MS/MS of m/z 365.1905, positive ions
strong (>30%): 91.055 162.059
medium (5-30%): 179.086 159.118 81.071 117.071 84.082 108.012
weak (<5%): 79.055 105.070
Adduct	[M+H]+
Formula	C19H28N2O3S
Rdbe	7
Smiles	N1(S(C)(=O)=O)CCCC1CNC(=O)C1CCC(c2ccccc2)CC1
Name	N-{[(2R)-1-methanesulfonylpyrrolidin-2-yl]methyl}-4-phenylcyclohexane-1-carboxamide
Instrument	Bruker timsTOF Pro 2
Collision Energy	40 eV
Ccs	193.3
